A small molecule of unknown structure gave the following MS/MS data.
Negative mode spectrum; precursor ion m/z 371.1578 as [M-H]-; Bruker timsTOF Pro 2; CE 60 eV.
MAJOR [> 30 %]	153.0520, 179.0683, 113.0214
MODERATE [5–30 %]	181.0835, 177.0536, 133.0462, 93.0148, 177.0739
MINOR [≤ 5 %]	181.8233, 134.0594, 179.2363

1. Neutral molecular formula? C21H22F2N2O2
2. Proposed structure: c1(CNC(=O)C2(c3cc(F)cc(F)c3)CCCC2)ccc(NC(C)=O)cc1
